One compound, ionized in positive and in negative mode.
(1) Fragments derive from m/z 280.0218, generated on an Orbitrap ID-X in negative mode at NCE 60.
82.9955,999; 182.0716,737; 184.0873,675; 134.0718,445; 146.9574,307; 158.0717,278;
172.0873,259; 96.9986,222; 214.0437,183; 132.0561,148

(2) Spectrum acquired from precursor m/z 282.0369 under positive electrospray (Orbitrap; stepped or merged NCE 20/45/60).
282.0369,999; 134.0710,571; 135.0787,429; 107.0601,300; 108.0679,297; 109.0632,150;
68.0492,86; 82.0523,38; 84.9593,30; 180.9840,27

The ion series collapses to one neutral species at 281.0291 from 280.0218 as [M-H]-, 281.0296 from 282.0369 as [M+H]+.
Suggest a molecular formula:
C11H11N3O2S2
Which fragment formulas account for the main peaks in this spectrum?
from the [M-H]- precursor, 146.9574 C4H3O2S2-, 134.0718 C7H8N3-, 132.0561 C7H6N3-, 82.9955 C4H3S-
Compound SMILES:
N(c1cnc(C2CC2)nc1)S(=O)(=O)c1ccsc1
